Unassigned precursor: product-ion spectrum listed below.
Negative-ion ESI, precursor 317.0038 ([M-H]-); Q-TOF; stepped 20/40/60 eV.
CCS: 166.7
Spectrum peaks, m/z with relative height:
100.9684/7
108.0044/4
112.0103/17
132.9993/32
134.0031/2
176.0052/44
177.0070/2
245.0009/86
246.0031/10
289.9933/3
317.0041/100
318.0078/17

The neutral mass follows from [M-H]- as 317.0038 + 1.0073 = 318.0111 Da.
Taking C12H9F3N2OS2 from the 97 candidates at 10 ppm (+0.7 ppm error, RDBE 8).
Given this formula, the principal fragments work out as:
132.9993 C7H3NS-, loss of C5H5F3NOS
112.0103 C4H4N2S-, loss of C8H4F3OS
100.9684 CF3S-, loss of C11H8N2OS
Structure: Cc1cnc(NC(=O)c2ccc(SC(F)(F)F)cc2)s1 (C12H9F3N2OS2).
